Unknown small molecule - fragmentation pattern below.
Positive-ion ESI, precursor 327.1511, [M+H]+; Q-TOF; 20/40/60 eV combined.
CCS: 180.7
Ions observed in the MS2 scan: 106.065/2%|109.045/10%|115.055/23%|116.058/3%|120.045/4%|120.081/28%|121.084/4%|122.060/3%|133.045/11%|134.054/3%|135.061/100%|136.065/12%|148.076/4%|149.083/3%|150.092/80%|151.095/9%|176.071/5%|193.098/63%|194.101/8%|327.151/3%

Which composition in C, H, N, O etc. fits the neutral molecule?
C19H19FN2O2
Write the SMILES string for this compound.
CN1CCOc2ccc(C(=O)NC3CCc4cc(F)ccc43)cc21
